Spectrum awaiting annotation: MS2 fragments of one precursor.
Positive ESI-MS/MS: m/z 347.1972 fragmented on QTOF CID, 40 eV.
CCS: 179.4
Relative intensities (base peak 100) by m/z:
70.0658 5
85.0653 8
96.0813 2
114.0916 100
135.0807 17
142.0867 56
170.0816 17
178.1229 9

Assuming [M+H]+, what neutral mass results? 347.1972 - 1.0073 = 346.1899 Da.
Accurate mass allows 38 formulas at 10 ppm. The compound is C19H26N2O4 (+1.9 ppm, 8 rings plus double bonds).
Fragment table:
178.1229 C11H16NO+, loss of C8H11NO3
170.0816 C8H12NO3+, loss of C11H15NO
142.0867 C7H12NO2+, loss of C12H15NO2
135.0807 C9H11O+, loss of C10H16N2O3
114.0916 C6H12NO+, loss of C13H15NO3
85.0653 C5H9O+, loss of C14H18N2O3
70.0658 C4H8N+, loss of C15H19NO4
Match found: C19H26N2O4 / C1(O)CCCCN(CC(=O)N2CCCCc3ccc(OC)cc32)C1=O
Note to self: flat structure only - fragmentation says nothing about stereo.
